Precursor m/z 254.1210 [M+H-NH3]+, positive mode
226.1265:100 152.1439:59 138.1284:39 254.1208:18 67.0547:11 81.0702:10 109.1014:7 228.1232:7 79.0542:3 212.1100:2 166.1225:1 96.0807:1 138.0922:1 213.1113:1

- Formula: C13H22N2O2S
- Hydrogen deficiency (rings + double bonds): 4
- Structure, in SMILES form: NC(=O)CSCC(=O)N1CCC2CCCCC2C1
- Instrument: Bruker timsTOF Pro 2
- Energy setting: 20/40/60 eV combined
- CCS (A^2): 156.5
